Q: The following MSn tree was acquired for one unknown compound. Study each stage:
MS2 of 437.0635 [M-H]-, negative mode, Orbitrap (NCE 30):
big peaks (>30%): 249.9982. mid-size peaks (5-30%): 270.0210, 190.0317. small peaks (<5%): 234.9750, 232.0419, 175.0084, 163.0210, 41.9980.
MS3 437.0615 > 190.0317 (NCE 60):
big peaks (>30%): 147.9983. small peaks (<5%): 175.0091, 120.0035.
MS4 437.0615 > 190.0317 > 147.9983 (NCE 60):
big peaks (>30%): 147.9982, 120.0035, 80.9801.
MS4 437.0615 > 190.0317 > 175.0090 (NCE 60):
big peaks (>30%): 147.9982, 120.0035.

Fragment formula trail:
C22H17N2O4S2- -(C12H9NO3S)-> C10H8NOS- -(C2H4N)-> C8H4OS-
C22H17N2O4S2- -(C12H9NO3S)-> C10H8NOS- -(CH3)-> C9H5NOS-
Formula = C22H18N2O4S2
Smiles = COc1ccc(C2c3sc(=O)[nH]c3SC3C(=O)N(c4ccc(C)cc4)C(=O)C32)cc1
